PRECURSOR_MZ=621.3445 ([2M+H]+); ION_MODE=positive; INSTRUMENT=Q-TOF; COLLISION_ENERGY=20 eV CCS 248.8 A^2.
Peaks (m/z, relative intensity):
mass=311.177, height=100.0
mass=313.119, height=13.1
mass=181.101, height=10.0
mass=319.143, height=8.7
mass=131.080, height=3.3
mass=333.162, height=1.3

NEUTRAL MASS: 310.1681
PRECURSOR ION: C38H45N4O4+
FORMULA: C19H22N2O2
RDBE: 10
SMILES: CC(NC(=O)C1COCCN1)c1ccc(-c2ccccc2)cc1
NAME: N-(1-{[1,1'-biphenyl]-4-yl}ethyl)morpholine-3-carboxamide
